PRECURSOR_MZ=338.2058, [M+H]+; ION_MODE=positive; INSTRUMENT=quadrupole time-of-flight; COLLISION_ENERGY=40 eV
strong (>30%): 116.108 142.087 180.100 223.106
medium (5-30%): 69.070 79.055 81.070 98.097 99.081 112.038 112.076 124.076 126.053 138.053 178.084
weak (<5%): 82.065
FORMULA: C15H26F3N3O2
SMILES: O=C(NCC1CCN(CC(F)(F)F)CC1)N1CCC(CO)CC1
